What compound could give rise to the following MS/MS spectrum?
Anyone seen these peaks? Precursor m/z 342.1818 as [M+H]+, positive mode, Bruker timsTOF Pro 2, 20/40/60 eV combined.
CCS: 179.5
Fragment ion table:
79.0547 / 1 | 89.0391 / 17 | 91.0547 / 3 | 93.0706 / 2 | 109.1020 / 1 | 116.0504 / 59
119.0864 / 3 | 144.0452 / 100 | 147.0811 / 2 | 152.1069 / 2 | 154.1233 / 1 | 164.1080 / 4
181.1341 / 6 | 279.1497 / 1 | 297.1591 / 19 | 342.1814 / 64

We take [M+H]+, so the intact neutral weighs 342.1818 - 1.0073 = 341.1745 Da.
Formula: C19H23N3O3, +1.7 ppm, RDBE 10 (one of 40 candidates at 10 ppm).
Top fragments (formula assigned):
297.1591 C18H21N2O2+, loss of formamide (or NH3 + CO) (CH3NO)
181.1341 C10H17N2O+, loss of C9H7NO2
164.1080 C10H14NO+, loss of C9H10N2O2
144.0452 C9H6NO+, loss of C10H18N2O2
119.0864 C9H11+, loss of C10H13N3O3
116.0504 C8H6N+, loss of C11H18N2O3
91.0547 C7H7+, loss of C12H17N3O3
89.0391 C7H5+, loss of C12H19N3O3
Fragment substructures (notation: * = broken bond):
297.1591 *C1CCC(C2CCN(C(=O)c3cccc(C#N)c3C)CC2)O1
144.0452 *C(=O)c1cccc(C#N)c1C
116.0504 *c1cccc(C#N)c1C
91.0547 *c1cccc(*)c1C
Taken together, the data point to Cc1c(C#N)cccc1C(=O)N1CCC(C2CCC(C(N)=O)O2)CC1 (C19H23N3O3).
